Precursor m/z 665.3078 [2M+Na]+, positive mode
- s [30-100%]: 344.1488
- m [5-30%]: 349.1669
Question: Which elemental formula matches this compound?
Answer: C18H19N5O
Question: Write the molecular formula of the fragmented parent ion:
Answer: C36H38N10NaO2+
Question: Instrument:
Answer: Bruker timsTOF Pro 2
Question: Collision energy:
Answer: 20 eV
Question: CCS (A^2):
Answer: 251.3
